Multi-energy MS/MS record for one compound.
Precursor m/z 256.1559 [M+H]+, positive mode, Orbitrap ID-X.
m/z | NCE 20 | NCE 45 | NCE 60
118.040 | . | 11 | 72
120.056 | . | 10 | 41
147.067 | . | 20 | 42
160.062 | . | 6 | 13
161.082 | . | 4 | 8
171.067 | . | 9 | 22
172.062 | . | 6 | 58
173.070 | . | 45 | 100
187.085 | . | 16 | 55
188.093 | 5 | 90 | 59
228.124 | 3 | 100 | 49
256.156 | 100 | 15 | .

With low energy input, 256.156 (C14H18N5+) is the prominent product ion; with high energy input, 173.070 (C8H7N5+) is.
- Major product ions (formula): 228.124 C12H14N5+; 188.093 C9H10N5+; 187.085 C9H9N5+; 173.070 C8H7N5+; 172.062 C8H6N5+; 171.067 C9H7N4+
- So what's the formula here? C14H17N5
- Can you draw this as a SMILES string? Cc1nn(C)c2nc(NCC3CCC3)c(C#N)cc12
